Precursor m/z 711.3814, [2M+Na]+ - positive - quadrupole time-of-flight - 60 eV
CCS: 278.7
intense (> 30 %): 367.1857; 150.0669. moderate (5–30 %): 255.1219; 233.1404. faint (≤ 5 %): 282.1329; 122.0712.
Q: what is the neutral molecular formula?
C17H24N6O2
Proposed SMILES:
CC(C)c1nc(C2(NC(=O)c3cnc(N(C)C)cn3)CCCC2)no1
